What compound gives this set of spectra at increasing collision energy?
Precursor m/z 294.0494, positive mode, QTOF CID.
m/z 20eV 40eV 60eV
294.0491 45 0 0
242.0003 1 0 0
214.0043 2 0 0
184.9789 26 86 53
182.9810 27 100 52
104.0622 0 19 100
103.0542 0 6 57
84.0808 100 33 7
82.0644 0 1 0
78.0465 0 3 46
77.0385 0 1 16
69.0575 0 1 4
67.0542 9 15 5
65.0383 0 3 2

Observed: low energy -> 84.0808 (C5H10N+) base peak; high energy -> 104.0622 (C8H8+) base peak.
Precursor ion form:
[M+H-H2O]+
Main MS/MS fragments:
182.9810 C8H8Br+; 104.0622 C8H8+; 103.0542 C8H7+; 84.0808 C5H10N+; 77.0385 C6H5+; 67.0542 C5H7+
Which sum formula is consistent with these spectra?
C14H18BrNO2
Give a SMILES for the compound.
Cc1cc(Br)ccc1CC(=O)NCC(O)C1CC1
